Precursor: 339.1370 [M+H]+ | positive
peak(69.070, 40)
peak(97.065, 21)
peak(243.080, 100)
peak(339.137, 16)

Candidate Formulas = C16H22N2O4S (-0.9 ppm), C24H18O2 (-2.8 ppm), C18H23ClO4 (+3.7 ppm); 35 CHNOPSFCl formulas within 5 ppm
Formula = C16H22N2O4S
Fragments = 243.080 C10H15N2O3S+; 97.065 C6H9O+; 69.070 C5H9+
Smiles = S1(=O)(=O)CCCN1c1ccc(OC)c(NC(=O)C2CCCC2)c1
Instrument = Orbitrap ID-X
Collision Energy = NCE 20%
